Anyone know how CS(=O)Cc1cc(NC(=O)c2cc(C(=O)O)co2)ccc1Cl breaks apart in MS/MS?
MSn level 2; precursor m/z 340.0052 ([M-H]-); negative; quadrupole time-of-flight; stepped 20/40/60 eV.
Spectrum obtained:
(163.017 : 34)
(205.025 : 16)
(232.016 : 21) (C12H7ClNO2-)
(233.024 : 100)
(234.032 : 13) (C12H9ClNO2-)
(277.011 : 8)
(296.015 : 17) (C13H11ClNO3S-)
Collision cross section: 193.6
